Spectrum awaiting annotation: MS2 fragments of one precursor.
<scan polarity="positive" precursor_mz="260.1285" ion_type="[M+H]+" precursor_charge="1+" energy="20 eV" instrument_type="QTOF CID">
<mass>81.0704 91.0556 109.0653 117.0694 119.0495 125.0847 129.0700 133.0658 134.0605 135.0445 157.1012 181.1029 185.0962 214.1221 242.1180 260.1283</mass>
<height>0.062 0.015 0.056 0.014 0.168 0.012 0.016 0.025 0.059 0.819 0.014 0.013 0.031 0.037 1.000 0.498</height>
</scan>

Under [M+H]+, neutral M equals 260.1285 - 1.0073 = 259.1212 Da.
For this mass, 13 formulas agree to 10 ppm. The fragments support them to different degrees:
C15H17NO3 +1.5 ppm, 99%
C9H18N5O2P +5.4 ppm, 99%
C8H14FN7O2 +7.4 ppm, 99%
Equal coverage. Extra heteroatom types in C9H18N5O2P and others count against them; C15H17NO3 stands (+1.5 ppm, RDBE 8).
Fragment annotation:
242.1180 C15H16NO2+, loss of water (H2O)
135.0445 C8H7O2+, loss of C7H11NO
134.0605 C8H8NO+, loss of C7H10O2
119.0495 C8H7O+, loss of C7H11NO2
81.0704 C6H9+, loss of C9H9NO3
Matched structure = 3-[({[1,1'-bi(cyclopropane)]-2-yl}formamido)methyl]benzoic acid, C15H17NO3, O=C(O)c1cccc(CNC(=O)C2CC2C2CC2)c1
